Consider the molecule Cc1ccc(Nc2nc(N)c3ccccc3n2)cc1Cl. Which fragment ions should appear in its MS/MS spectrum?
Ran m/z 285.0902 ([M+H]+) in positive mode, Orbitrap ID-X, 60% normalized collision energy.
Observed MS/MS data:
91.054 : 3.1; 107.073 : 13.3; 113.015 : 3.5; 117.045 : 7.1; 119.061 : 18.0; 125.015 : 9.2; 132.068 : 3.4; 140.026 : 23.8; 142.042 : 13.5; 144.056 : 31.1; 162.067 : 5.7; 167.037 : 15.0; 205.077 : 3.3; 231.080 : 4.1; 232.088 : 44.6; 233.095 : 100.0; 249.114 : 22.7; 253.041 : 9.1; 268.064 : 19.8; 285.091 : 9.3
